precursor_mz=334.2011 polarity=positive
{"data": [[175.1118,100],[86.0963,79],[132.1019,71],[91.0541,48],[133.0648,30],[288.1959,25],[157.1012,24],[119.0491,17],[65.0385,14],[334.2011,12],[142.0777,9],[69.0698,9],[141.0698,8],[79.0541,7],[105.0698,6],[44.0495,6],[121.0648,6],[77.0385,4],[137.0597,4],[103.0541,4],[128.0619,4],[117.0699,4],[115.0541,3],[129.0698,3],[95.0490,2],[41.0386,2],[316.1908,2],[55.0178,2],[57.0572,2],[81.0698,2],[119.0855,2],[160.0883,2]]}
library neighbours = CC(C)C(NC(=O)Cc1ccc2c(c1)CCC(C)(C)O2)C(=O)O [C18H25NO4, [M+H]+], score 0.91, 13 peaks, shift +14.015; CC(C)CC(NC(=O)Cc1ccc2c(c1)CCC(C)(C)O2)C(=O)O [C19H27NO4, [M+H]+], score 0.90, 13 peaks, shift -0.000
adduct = [M+H]+
candidate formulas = C19H27NO4 (-0.6 ppm), C14H28ClN5O2 (+2.0 ppm), C13H28N5O3P (+2.5 ppm); 13 CHNOPSFCl formulas within 5 ppm
formula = C19H27NO4
diagnostic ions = 91.0541 = benzyl/tropylium, 86.0963 = leucine/isoleucine immonium
class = Organic acids and derivatives / Carboxylic acids and derivatives
smiles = c12ccc(CC(=O)NC(C(=O)O)C(C)CC)cc1CCC(C)(C)O2
instrument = Orbitrap ID-X, MSn scans merged into one pseudo-MS2
collision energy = merged NCE 20/30/40/60
